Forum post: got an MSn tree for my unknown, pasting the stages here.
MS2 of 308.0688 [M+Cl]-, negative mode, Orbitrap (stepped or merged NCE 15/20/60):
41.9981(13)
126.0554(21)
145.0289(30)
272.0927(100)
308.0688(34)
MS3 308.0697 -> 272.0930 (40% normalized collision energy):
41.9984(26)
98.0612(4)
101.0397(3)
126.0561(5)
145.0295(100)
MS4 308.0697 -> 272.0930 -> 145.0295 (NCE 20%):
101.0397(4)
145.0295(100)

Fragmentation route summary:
C15H15ClNO4- -(ClH)-> C15H14NO4- -(C6H9NO2)-> C9H5O2-
{"formula": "C15H15NO4", "smiles": "O=c1cc(C(=O)NCC2(O)CCC2)oc2ccccc12", "name": "N-[(1-hydroxycyclobutyl)methyl]-4-oxo-4H-chromene-2-carboxamide"}
